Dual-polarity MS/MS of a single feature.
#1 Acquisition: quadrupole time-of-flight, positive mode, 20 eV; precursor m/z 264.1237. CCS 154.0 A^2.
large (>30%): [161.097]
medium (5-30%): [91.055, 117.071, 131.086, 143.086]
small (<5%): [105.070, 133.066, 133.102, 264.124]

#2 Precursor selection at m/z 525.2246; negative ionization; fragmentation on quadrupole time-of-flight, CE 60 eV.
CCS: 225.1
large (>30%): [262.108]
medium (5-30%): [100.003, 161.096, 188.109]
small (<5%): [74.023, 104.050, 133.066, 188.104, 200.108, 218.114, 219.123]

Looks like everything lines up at 263.1164 from 264.1237 as [M+H]+, 263.1159 from 525.2246 as [2M-H]- neutral.
{"formula": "C14H17NO4", "fragments": "from the [M+H]+ precursor, 161.097 C11H13O+, 143.086 C11H11+, 131.086 C10H11+, 117.071 C9H9+, 91.055 C7H7+", "smiles": "O=C(O)CNC(=O)C1(c2ccccc2)CCOCC1"}
